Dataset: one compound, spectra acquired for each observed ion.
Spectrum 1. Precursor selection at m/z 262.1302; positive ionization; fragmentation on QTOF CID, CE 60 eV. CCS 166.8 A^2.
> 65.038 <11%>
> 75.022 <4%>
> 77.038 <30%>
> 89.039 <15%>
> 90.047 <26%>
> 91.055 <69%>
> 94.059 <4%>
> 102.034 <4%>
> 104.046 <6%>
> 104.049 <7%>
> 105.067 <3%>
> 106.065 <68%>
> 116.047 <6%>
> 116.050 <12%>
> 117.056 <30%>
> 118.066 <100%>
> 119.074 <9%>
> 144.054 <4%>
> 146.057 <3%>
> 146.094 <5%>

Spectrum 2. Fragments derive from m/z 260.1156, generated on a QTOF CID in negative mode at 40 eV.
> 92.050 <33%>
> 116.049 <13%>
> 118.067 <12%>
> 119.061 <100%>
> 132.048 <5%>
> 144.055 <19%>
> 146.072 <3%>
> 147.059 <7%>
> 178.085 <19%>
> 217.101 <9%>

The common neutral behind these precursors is 261.1229 from 262.1302 as [M+H]+, 261.1229 from 260.1156 as [M-H]-.
Formula	C12H15N5O2
Fragments	from the [M+H]+ precursor, 118.066 C8H8N+; 117.056 C8H7N+; 106.065 C7H8N+; 91.055 C7H7+; 77.038 C6H5+
Name	2-ethoxy-N-{4-[(1H-1,2,3,4-tetrazol-5-yl)methyl]phenyl}acetamide
Smiles	CCOCC(=O)Nc1ccc(Cc2nnn[nH]2)cc1
